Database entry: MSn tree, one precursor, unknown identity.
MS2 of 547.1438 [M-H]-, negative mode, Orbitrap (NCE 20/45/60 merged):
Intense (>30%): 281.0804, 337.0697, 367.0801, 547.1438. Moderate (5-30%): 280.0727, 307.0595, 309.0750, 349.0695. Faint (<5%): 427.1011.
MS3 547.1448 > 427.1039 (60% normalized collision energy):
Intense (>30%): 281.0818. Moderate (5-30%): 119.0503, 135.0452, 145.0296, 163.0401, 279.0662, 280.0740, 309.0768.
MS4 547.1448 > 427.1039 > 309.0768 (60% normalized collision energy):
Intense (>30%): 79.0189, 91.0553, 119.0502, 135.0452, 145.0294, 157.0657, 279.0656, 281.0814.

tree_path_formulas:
C26H27O13- -(C4H8O4)-> C22H19O9- -(C4H6O4)-> C18H13O5-
1. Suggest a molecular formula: C26H28O13
2. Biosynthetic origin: Shikimates and Phenylpropanoids > Flavonoids > Flavones
3. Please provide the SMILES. O=c1cc(-c2ccccc2)oc2c(C3OCC(O)C(O)C3O)c(O)c(C3OC(CO)C(O)C(O)C3O)c(O)c12
4. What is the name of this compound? Chrysin 6-C-glucoside 8-C-arabinoside
